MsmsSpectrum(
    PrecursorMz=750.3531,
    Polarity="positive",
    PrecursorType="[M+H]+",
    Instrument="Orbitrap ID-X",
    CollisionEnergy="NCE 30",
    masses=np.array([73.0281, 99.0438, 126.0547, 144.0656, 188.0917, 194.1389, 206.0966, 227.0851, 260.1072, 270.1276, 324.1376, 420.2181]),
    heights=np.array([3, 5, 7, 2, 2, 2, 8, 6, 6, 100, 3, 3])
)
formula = C39H51N5O8S
groups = amide; urea; thioether; benzene ring; alkyne
name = DBCO-PEG4-Biotin
smiles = C(COCCNC(=O)CCCCC1SCC2NC(=O)NC21)OCCOCCOCCC(=O)NCCC(=O)N1Cc2ccccc2C#Cc2ccccc21
